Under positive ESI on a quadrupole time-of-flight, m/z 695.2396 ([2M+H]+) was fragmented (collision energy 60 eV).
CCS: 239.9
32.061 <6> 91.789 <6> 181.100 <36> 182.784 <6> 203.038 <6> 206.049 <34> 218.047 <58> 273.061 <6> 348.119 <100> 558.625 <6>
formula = C16H18ClN5O2
smiles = CNC(=O)C1CC(=O)N(C2CN(c3ncc(Cl)c(C)c3C#N)C2)C1
